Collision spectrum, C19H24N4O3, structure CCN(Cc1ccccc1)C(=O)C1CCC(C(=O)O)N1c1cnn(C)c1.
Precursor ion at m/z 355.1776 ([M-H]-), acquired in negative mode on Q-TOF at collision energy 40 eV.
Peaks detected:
s (over 30%) at m/z 107.0493 [C7H7O-] / 122.0722 [C6H8N3-].
m (5 to 30%) at m/z 80.0392 [C4H4N2-] / 148.0767 [C9H10NO-] / 192.0758.
w (up to 5%) at m/z 77.0401 [C6H5-] / 91.0547 [C7H7-] / 106.0404 [C5H4N3-] / 108.0460.
Collision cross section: 183.3
